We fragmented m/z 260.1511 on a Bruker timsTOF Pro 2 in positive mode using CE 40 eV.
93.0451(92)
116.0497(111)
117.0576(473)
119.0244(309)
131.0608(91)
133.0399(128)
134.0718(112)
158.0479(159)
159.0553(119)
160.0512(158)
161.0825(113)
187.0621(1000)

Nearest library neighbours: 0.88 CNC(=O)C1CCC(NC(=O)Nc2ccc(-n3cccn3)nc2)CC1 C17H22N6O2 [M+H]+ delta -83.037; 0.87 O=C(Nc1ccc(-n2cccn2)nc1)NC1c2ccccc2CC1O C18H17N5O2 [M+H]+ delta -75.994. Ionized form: [M+H]+. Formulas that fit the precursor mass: C13H17N5O (+2.0 ppm), C13H25NS2 (+3.8 ppm), C7H19F2N5O3 (-6.8 ppm); 8 CHNOPSFCl formulas within 10 ppm. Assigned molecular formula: C13H17N5O. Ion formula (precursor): C13H18N5O+. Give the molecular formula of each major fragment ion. 187.0621 C9H7N4O+, 161.0825 C8H9N4+, 159.0553 C9H7N2O+, 134.0718 C7H8N3+, 133.0399 C7H5N2O+, 119.0244 C6H3N2O+, 93.0451 C5H5N2+. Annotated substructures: urea, pyridine, pyrazole. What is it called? 3-(2-methylpropyl)-1-[6-(1H-pyrazol-1-yl)pyridin-3-yl]urea. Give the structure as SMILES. n1cccn1-c1ccc(NC(=O)NCC(C)C)cn1.
